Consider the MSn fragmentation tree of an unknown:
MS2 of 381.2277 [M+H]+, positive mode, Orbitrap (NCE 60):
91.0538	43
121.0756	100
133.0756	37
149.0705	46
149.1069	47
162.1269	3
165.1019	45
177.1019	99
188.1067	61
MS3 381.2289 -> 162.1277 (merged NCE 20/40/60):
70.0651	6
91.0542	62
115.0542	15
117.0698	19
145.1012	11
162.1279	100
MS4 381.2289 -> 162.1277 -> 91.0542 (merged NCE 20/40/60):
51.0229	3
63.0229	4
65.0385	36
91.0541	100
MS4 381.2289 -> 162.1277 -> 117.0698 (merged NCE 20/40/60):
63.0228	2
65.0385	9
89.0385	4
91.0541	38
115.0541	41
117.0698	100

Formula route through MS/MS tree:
C22H29N4O2+ -(C11H13N3O2)-> C11H16N+ -(C4H9N)-> C7H7+
C22H29N4O2+ -(C11H13N3O2)-> C11H16N+ -(C2H7N)-> C9H9+
{"formula": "C22H28N4O2", "smiles": "O=C(NCc1cccnc1N1CCOCC1)N1CCCC1Cc1ccccc1"}
